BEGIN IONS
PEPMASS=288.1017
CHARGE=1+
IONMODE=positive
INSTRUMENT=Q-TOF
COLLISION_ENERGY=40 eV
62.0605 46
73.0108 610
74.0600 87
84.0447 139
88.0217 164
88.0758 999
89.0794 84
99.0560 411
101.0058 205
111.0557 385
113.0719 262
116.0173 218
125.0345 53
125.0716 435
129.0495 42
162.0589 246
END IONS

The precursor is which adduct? [M+H]+. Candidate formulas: C9H11F2N7O2 (+0.7 ppm), C11H17N3O4S (+1.6 ppm), C16H14FNO3 (-4.7 ppm), C12H18FN3S2 (+6.3 ppm), C11H14FN3O5 (+9.3 ppm); 39 CHNOPSFCl formulas within 10 ppm. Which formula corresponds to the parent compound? C11H17N3O4S. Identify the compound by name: 2-({[methoxy(methyl)carbamoyl]methyl}sulfanyl)-N-(5-methyl-1,2-oxazol-3-yl)propanamide. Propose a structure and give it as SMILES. CON(C)C(=O)CSC(C)C(=O)Nc1cc(C)on1.
